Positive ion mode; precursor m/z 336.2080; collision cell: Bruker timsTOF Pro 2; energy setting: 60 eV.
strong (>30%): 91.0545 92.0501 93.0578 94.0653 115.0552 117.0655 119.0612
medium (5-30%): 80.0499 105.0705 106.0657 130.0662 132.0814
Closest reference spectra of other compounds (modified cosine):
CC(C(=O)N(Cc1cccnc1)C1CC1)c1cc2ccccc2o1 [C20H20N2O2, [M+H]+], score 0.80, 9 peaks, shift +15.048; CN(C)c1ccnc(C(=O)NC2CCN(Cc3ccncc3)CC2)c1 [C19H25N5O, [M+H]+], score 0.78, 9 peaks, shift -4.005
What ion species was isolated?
[M+H]+
Proposed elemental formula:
C21H25N3O
Structure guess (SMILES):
Cc1ccccc1C1(CNC(=O)N(Cc2cccnc2)C2CC2)CC1
Name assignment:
1-cyclopropyl-3-{[1-(2-methylphenyl)cyclopropyl]methyl}-1-[(pyridin-3-yl)methyl]urea
